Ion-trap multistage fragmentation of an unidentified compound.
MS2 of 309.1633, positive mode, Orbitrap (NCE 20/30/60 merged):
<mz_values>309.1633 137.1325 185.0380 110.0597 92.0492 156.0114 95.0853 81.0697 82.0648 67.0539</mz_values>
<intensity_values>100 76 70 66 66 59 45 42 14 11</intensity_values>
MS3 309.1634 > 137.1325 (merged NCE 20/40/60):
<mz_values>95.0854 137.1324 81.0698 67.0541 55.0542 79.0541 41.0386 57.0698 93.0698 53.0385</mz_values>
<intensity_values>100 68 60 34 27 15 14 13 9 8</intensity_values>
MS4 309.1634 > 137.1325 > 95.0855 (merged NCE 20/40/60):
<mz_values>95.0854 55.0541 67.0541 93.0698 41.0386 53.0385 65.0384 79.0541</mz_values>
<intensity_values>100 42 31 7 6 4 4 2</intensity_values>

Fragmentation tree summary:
C16H25N2O2S+ -(C6H8N2O2S)-> C10H17+ -(C3H6)-> C7H11+
adduct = [M+H]+
formula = C16H24N2O2S
class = Benzene and substituted derivatives / Benzenesulfonamides
smiles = CC1(C)CC2CC(C)(CN2S(=O)(=O)c2cccc(N)c2)C1
